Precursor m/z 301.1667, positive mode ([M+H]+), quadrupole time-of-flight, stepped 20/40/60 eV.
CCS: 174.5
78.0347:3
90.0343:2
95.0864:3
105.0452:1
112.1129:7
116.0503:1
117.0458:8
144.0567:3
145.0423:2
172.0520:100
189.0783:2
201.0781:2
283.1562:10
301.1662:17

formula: C16H20N4O2
groups: amide, alcohol, pyridine, pyrrolidine, pyrazole
name: {2-ethyl-1-[1-(pyridin-3-yl)-1H-pyrazole-4-carbonyl]pyrrolidin-2-yl}methanol
smiles: CCC1(CO)CCCN1C(=O)c1cnn(-c2cccnc2)c1
